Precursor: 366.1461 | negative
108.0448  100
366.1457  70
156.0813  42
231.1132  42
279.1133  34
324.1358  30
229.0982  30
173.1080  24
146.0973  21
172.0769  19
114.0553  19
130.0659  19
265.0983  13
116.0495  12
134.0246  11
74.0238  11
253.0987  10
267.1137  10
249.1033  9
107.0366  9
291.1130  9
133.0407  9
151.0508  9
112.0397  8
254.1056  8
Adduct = [M-H]-
Neutral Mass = 367.1532
Formula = C20H21N3O4
Smiles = Cc1ccc(C(=O)N2CC(CC3COCC(=O)N3)c3ccccc32)c(=O)[nH]1
Instrument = Bruker timsTOF Pro 2
Collision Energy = 40 eV
Ccs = 188.2
